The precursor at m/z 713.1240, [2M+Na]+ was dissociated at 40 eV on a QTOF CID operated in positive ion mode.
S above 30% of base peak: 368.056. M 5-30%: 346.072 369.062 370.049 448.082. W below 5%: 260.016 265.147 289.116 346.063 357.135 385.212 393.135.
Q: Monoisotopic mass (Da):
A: 345.0671
Q: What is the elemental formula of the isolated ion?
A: C34H30N2NaO10S2+
Q: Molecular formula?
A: C17H15NO5S
Q: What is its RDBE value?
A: 11
Q: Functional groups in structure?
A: ester; methoxy; benzene ring; furan; thiazole
Q: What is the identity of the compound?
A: methyl 5-[2-(3,4-dimethoxyphenyl)-1,3-thiazol-4-yl]furan-3-carboxylate
Q: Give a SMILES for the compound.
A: COC(=O)c1coc(-c2csc(-c3ccc(OC)c(OC)c3)n2)c1
